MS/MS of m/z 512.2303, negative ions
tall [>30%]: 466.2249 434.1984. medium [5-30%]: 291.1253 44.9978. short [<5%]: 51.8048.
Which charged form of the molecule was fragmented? [M+HCOO]-
Mass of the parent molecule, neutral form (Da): 467.2321
Candidate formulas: C28H29N5O2 (-0.1 ppm), C15H36F3N7O2S2 (-0.6 ppm), C22H36F3NO4S (+0.8 ppm); 66 CHNOPSFCl formulas within 5 ppm
Based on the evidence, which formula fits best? C28H29N5O2
Determine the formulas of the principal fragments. 466.2249 C28H28N5O2-; 434.1984 C27H24N5O-; 291.1253 C17H15N4O-
Count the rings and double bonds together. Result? 17
Propose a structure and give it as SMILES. Cc1c(CCC(=O)NCCc2c[nH]c3ccccc23)c(OC)nc2c1c(C)nn2-c1ccccc1
Exam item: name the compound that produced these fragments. N-[2-(1H-INDOL-3-YL)ETHYL]-3-{6-METHOXY-3,4-DIMETHYL-1-PHENYL-1H-PYRAZOLO[3,4-B]PYRIDIN-5-YL}PROPANAMIDE
Instrument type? Orbitrap ID-X
Energy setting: NCE 15
